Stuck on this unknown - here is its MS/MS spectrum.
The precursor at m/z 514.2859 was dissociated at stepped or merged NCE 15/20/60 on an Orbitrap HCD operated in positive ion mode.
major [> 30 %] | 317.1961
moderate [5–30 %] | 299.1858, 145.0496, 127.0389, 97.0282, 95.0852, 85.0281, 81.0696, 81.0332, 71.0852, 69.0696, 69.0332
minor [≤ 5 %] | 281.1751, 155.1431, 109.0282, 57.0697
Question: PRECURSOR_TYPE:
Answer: [M+NH4]+
Question: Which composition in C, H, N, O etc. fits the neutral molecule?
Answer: C22H40O12
Question: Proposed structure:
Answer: C(O)C1OC(OC2OC(COC(=O)CCCCCCC(C)C)C(O)C(O)C2O)C(O)C(O)C1O
